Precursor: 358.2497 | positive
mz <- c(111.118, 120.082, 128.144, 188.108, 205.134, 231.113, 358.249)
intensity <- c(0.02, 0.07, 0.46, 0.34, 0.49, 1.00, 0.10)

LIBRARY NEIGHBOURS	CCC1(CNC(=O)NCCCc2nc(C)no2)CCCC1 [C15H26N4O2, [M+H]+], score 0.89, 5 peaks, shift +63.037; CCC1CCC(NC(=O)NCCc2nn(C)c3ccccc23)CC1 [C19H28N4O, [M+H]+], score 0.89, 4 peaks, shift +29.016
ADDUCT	[M+H]+
FORMULA	C21H31N3O2
SMILES	CC1CCC(NC(=O)NCCCC(=O)N2Cc3ccccc3C2)CC1C
INSTRUMENT	Bruker timsTOF Pro 2
COLLISION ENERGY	20 eV
CCS	200.3
